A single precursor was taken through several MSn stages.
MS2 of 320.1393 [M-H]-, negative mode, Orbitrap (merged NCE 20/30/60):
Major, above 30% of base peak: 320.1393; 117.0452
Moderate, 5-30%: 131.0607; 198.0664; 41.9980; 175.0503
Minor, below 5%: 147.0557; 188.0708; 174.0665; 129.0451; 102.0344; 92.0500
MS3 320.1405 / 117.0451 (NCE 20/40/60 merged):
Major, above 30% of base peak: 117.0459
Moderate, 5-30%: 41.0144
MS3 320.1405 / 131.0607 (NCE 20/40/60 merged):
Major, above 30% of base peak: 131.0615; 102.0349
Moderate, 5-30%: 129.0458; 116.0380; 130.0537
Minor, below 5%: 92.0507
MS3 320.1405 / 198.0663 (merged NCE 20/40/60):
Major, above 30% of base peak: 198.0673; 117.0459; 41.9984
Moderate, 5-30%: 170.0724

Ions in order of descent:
C19H18N3O2-, minus C12H13NO2 gives C7H5N2-
C19H18N3O2-, minus C11H11NO2 gives C8H7N2-
C19H18N3O2-, minus C8H10O gives C11H8N3O-
formula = C19H19N3O2
smiles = C(NC(=O)Cn1cnc2ccccc21)C1Cc2ccccc2CO1
